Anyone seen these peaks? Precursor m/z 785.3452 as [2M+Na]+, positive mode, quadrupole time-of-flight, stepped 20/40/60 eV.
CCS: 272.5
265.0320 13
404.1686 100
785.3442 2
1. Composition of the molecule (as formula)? C18H22F3N5O
2. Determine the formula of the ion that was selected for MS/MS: C36H44F6N10NaO2+
3. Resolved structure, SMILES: c1cc2nnc(CNC(=O)N3CCCC34CCCCC4)n2cc1C(F)(F)F
